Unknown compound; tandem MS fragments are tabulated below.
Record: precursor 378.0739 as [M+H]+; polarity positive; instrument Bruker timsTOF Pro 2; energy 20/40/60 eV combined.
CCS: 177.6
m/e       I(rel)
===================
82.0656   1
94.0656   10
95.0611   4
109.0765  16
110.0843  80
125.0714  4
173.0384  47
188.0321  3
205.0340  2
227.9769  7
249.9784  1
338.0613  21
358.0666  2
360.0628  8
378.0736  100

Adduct [M+H]+ -> M = 378.0739 - 1.0073 = 377.0666 Da
Formula: C14H14F3N3O4S, +2.4 ppm, RDBE 8 (one of 152 candidates at 10 ppm).
Subformula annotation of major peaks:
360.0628 C14H13F3N3O3S+, loss of water (H2O)
338.0613 C14H13FN3O4S+, loss of F2H2
110.0843 C6H10N2+, loss of C8H5F3NO4S
109.0765 C6H9N2+, loss of C8H6F3NO4S
94.0656 C6H8N+, loss of C8H7F3N2O4S
Q: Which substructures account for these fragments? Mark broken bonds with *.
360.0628 *C(=O)c1ccc(NS(=O)(=O)c2c(C)nn(C)c2C)cc1C(F)(F)F
110.0843 *c1c(C)nn(C)c1C
109.0765 *c1c(C)nn(C)c1C
The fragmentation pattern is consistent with Cc1nn(C)c(C)c1S(=O)(=O)Nc1ccc(C(=O)O)c(C(F)(F)F)c1, formula C14H14F3N3O4S.
